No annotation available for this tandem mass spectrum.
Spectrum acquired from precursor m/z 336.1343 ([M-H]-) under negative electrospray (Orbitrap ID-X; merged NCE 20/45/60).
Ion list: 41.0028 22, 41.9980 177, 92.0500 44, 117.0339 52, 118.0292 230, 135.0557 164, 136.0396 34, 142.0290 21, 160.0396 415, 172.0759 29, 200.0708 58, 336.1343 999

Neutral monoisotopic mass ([M-H]-): 336.1343 + 1.0073 = 337.1416 Da
Candidates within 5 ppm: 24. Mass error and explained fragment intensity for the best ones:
C13H20N7O2P -0.1 ppm, 100%
C12H16FN9O2 +1.4 ppm, 100%
C19H19N3O3 -3.2 ppm, 100%
Result: C19H19N3O3 (-3.2 ppm, RDBE 12). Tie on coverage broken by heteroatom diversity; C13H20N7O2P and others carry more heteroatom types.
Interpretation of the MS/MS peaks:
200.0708 C12H10NO2-, loss of C7H8N2O
160.0396 C9H6NO2-, loss of C10H12N2O
135.0557 C7H7N2O-, loss of C12H11NO2
118.0292 C7H4NO-, loss of C12H14N2O2
117.0339 C8H5O-, loss of C11H13N3O2
92.0500 C6H6N-, loss of C13H12N2O3
41.9980 CNO-, loss of C18H18N2O2; cyanate
It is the C19H19N3O3 compound drawn as Cc1ccc(C(=O)NCCCNc2cc(=O)oc3ccccc23)cn1.
